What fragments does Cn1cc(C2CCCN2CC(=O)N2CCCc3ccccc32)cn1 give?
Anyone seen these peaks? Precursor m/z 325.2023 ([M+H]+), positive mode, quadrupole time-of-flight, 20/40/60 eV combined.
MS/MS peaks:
TALL: 95.0607, 135.0924, 164.1189, 243.1499, 325.2027
MEDIUM: 82.0653, 94.0653, 133.0766
CCS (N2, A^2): 177.0
